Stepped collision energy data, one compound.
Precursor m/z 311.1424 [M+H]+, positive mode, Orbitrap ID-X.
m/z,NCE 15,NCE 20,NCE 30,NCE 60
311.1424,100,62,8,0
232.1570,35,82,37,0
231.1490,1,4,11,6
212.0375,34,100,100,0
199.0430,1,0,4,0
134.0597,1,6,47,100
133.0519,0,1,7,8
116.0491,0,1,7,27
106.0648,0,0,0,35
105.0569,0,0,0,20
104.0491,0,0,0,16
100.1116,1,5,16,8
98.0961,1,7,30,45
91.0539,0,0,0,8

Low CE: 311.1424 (C15H23N2O3S+) most intense. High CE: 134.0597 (C8H8NO+) most intense.
1. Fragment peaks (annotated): 232.1570 C14H20N2O+, 231.1490 C14H19N2O+, 212.0375 C9H10NO3S+, 134.0597 C8H8NO+, 116.0491 C8H6N+, 106.0648 C7H8N+, 105.0569 C7H7N+, 104.0491 C7H6N+
2. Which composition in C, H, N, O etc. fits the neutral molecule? C15H22N2O3S
3. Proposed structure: CC1CCN(C(=O)c2ccccc2N(C)S(C)(=O)=O)CC1
